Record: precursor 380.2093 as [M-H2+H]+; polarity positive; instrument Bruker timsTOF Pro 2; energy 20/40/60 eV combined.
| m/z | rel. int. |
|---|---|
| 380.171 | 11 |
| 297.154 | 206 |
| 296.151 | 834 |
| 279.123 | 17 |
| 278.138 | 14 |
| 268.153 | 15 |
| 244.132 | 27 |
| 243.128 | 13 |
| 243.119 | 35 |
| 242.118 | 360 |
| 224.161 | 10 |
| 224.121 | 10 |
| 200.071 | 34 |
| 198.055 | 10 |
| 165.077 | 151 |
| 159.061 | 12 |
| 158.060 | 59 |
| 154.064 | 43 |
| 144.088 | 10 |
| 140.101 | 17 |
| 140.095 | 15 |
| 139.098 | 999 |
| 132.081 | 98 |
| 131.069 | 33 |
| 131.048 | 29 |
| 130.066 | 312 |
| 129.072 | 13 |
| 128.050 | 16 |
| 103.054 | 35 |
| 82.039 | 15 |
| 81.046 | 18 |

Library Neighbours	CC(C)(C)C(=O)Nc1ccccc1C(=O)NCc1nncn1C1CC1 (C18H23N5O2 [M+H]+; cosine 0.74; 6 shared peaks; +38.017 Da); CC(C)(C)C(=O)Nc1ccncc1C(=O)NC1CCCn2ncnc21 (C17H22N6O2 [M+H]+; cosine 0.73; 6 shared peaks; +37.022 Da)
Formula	C21H27N5O2
Fragments	296.151 C16H18N5O+; 242.118 C15H16NO2+; 165.077 C7H9N4O+; 158.060 C10H8NO+; 154.064 C11H8N+; 139.098 C6H11N4+; 132.081 C9H10N+; 130.066 C9H8N+
Groups	amide; benzene ring
Smiles	Cc1nnc(NC(=O)C2Cc3ccccc3CN2C(=O)CC(C)C)n1C1CC1
